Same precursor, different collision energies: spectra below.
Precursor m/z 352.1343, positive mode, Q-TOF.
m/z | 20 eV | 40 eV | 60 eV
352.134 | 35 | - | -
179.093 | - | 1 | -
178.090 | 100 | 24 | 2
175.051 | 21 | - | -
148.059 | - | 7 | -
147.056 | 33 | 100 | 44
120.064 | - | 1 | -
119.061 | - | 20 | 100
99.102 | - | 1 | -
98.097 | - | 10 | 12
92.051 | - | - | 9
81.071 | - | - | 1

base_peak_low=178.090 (C7H16NO2S+); base_peak_high=119.061 (C7H7N2+)
1. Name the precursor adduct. [M+H]+
2. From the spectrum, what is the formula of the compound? C16H21N3O4S
3. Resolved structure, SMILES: CS(=O)(=O)CC1CCN(C(=O)Cn2c(=O)[nH]c3ccccc32)CC1
